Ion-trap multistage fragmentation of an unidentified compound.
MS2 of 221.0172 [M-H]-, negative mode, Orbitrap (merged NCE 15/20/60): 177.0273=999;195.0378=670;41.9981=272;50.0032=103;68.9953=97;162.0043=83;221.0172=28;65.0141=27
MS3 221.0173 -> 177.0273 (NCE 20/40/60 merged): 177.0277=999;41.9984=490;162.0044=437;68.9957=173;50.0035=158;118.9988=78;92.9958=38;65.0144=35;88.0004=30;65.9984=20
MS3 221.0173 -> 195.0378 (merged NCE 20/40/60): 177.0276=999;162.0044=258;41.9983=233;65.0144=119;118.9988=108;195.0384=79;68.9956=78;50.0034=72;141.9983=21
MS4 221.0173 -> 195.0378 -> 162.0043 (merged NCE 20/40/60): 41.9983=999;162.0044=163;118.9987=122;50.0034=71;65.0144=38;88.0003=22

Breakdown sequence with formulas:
C7H4F3N2O3- -(CO2)-> C6H4F3N2O-
{"formula": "C7H5F3N2O3", "smiles": "COc1ncc(C(=O)O)c(C(F)(F)F)n1", "name": "2-METHOXY-4-(TRIFLUOROMETHYL)PYRIMIDINE-5-CARBOXYLIC ACID"}
